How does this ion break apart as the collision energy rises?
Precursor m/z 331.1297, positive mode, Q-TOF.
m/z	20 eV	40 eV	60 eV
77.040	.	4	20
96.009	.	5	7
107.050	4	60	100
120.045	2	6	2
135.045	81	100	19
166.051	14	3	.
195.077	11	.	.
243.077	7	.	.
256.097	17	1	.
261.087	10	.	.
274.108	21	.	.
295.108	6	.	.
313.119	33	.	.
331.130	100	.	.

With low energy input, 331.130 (C17H19N2O5+) is the prominent product ion; with high energy input, 107.050 (C7H7O+) is.
1. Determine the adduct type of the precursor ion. [M+H]+
2. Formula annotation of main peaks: 313.119 C17H17N2O4+; 261.087 C13H13N2O4+; 256.097 C15H14NO3+; 195.077 C9H11N2O3+; 166.051 C8H8NO3+; 135.045 C8H7O2+; 107.050 C7H7O+; 77.040 C6H5+
3. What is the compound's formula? C17H18N2O5
4. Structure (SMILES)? N(C)(Cc1ccc(C(=O)O)cc1)C(=O)c1ncoc1C1CCCO1
